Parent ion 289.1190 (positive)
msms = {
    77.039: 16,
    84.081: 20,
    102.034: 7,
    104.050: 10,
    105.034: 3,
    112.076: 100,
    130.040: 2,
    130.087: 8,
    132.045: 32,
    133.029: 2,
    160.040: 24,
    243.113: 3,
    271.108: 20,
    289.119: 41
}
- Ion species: [M+H]+
- Formulas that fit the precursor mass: C8H13F5N6 (-1.6 ppm), C15H16N2O4 (+2.5 ppm), C12H23ClF2OS (-3.1 ppm), C14H21ClO4 (-3.9 ppm), C13H13FN6O (-6.1 ppm); 37 CHNOPSFCl formulas within 10 ppm
- Neutral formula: C15H16N2O4
- Key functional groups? carboxylic acid, amide, benzene ring, piperidine
- Any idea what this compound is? 1-[2-(1,2-benzoxazol-3-yl)acetyl]piperidine-3-carboxylic acid
- Candidate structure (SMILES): C1(C(=O)O)CCCN(C(=O)Cc2noc3ccccc23)C1
- Which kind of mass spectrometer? Bruker timsTOF Pro 2
- CE: stepped 20/40/60 eV
- CCS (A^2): 162.2
